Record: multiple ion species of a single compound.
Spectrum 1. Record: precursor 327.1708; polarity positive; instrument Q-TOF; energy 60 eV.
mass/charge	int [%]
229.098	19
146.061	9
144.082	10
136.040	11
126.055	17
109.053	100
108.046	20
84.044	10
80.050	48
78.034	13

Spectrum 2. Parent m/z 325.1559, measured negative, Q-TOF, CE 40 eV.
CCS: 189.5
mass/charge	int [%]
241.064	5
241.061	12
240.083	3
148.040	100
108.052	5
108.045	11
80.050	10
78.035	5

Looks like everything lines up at 326.1635 from 327.1708 as [M+H]+; 326.1632 from 325.1559 as [M-H]- neutral.
{"formula": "C19H22N2O3", "fragments": "from the [M+H]+ precursor, 229.098 C13H13N2O2+, 109.053 C6H7NO+, 108.046 C6H6NO+, 80.050 C5H6N+, 78.034 C5H4N+", "name": "N-[3-(cyclopentyloxy)-2-methylphenyl]-1-methyl-2-oxo-1,2-dihydropyridine-4-carboxamide", "smiles": "Cc1c(NC(=O)c2ccn(C)c(=O)c2)cccc1OC1CCCC1"}
